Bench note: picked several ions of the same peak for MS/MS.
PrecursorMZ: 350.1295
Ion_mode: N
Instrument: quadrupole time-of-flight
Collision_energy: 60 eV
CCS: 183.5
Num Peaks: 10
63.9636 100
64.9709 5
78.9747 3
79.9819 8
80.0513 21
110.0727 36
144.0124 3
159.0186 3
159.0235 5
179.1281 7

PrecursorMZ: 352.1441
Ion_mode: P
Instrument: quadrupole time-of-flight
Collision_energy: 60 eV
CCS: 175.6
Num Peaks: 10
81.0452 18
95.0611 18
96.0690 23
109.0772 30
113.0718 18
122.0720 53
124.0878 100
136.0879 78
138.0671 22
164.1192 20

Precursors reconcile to 351.1368 from 350.1295 as [M-H]-, 351.1368 from 352.1441 as [M+H]+.
State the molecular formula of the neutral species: C15H21N5O3S
Label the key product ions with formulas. from the [M+H]+ precursor, 136.0879 C7H10N3+, 124.0878 C6H10N3+, 122.0720 C6H8N3+, 109.0772 C6H9N2+, 96.0690 C5H8N2+
Molecular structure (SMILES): Cc1cc(N2CCCC(NS(=O)(=O)CC3(C#N)CC3)C2=O)n(C)n1
